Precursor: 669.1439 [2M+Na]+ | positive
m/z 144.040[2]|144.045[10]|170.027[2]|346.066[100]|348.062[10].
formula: C14H17N3O2S2
fragments: 346.066 C14H17N3NaO2S2+, 144.045 C4H11NNaOS+
groups: urea, benzene ring
smiles: n1sc(NC(=O)NC(C)CS(C)=O)cc1-c1ccccc1
instrument: Bruker timsTOF Pro 2
collision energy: 20/40/60 eV combined
ccs: 244.1
